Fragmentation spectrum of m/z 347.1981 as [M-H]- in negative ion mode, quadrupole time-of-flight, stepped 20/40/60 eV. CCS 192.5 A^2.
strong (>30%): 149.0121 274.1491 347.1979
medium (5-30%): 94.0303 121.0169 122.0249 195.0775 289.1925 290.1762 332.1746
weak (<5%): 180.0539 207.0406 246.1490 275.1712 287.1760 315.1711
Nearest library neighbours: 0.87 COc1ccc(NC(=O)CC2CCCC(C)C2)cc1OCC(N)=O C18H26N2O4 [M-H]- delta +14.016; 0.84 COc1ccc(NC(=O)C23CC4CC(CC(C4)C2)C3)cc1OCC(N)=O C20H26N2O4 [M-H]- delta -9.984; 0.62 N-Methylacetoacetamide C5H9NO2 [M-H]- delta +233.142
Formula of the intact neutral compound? C19H28N2O4
Main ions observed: 332.1746 C18H24N2O4-, 290.1762 C17H24NO3-, 289.1925 C17H25N2O2-, 207.0406 C9H7N2O4-, 195.0775 C9H11N2O3-
Structure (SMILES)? COc1ccc(NC(=O)CC(C)C2CCCCC2)cc1OCC(N)=O
